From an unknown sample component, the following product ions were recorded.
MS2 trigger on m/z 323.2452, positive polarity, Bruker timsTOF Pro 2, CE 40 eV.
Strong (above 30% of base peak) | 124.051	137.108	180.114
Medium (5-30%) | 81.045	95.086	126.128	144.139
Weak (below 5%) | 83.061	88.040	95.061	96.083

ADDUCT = [M+H]+
FORMULA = C17H30N4O2
GROUPS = alcohol, urea, imidazole
SMILES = CC(C)Cn1ccnc1CNC(=O)N(C)CC1CCCCC1O
NAME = 1-[(2-hydroxycyclohexyl)methyl]-1-methyl-3-{[1-(2-methylpropyl)-1H-imidazol-2-yl]methyl}urea
